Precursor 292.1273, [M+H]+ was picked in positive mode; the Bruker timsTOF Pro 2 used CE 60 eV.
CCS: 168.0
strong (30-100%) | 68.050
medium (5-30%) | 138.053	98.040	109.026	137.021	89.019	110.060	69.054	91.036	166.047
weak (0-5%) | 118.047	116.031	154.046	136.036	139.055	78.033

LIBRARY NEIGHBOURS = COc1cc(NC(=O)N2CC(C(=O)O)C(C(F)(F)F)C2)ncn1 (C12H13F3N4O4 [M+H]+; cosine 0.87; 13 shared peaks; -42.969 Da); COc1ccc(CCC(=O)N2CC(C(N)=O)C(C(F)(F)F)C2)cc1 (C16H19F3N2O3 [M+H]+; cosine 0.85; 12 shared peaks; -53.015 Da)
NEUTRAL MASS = 291.1195
CANDIDATE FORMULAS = C15H18FN3S (-1.8 ppm), C12H16F3N3O2 (+1.9 ppm), C10H13N9O2 (+2.8 ppm), C15H15F2N3O (+5.9 ppm), C7H19F2N5O3S (+8.1 ppm); 22 CHNOPSFCl formulas within 10 ppm
FORMULA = C12H16F3N3O2
SMILES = c1(C)onc(C)c1CNC(=O)C1CNCC1C(F)(F)F
